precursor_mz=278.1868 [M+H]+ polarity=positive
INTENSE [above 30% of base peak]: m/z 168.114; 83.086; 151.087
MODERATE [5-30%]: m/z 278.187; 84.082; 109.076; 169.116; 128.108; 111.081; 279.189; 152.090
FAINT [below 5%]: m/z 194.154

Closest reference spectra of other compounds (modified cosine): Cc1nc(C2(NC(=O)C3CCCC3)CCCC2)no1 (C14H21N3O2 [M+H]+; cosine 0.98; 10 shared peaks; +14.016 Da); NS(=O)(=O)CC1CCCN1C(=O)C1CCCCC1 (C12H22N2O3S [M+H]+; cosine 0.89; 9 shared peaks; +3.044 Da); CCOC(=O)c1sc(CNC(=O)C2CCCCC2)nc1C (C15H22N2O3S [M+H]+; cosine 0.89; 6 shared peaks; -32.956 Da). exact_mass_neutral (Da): 277.1790. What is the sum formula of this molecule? C15H23N3O2. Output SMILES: Cc1nc(C2(NC(=O)C3CCCCC3)CCCC2)no1. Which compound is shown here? N-[1-(5-methyl-1,2,4-oxadiazol-3-yl)cyclopentyl]cyclohexanecarboxamide. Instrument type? Bruker timsTOF Pro 2. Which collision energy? 20 eV. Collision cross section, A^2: 166.8.
